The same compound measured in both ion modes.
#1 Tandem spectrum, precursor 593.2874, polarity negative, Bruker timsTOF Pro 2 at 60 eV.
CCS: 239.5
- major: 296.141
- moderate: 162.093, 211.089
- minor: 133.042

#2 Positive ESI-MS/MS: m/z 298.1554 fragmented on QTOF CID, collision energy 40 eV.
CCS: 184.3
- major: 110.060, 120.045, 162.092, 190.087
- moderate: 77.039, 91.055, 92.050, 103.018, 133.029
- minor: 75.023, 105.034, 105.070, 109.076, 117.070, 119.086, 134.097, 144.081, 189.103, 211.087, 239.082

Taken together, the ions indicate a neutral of 297.1473 from 593.2874 as [2M-H]-; 297.1481 from 298.1554 as [M+H]+.
{"formula": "C17H19N3O2", "fragments": "from the [2M-H]- precursor, 296.141 C17H18N3O2-, 211.089 C13H11N2O-, 162.093 C10H12NO-", "smiles": "CCCNC(=O)c1cccc(C(=O)Nc2ccnc(C)c2)c1", "name": "N1-(2-methylpyridin-4-yl)-N3-propylbenzene-1,3-dicarboxamide"}
